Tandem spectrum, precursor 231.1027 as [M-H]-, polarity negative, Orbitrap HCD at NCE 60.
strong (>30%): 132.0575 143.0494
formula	C14H16O3
groups	carboxylic acid, benzene ring
smiles	CC1(C)CC2(CC2C(=O)O)c2ccccc2O1
